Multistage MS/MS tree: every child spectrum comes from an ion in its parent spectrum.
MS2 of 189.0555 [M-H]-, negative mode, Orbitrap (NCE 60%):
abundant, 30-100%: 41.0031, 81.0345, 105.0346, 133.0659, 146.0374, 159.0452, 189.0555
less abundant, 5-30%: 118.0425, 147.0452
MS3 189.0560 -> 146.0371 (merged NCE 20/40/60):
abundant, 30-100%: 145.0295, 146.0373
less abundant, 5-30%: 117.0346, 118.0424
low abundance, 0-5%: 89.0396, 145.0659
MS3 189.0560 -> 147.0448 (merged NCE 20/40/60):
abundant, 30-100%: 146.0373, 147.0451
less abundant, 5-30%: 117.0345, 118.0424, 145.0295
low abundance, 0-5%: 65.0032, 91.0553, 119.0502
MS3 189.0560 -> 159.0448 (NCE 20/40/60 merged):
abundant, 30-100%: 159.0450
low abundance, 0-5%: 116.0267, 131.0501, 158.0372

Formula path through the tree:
C11H9O3- -(C2H3O)-> C9H6O2-
C11H9O3- -(C2H2O)-> C9H7O2-
C11H9O3- -(CH2O)-> C10H7O2-
- Provide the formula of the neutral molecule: C11H10O3
- Compound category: Isocoumarins and derivatives
- Enter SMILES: Cc1cc2c(C)cc(O)cc2c(=O)o1
- Structure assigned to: 7-Hydroxy-3,5-dimethyl-1H-isochromen-1-one
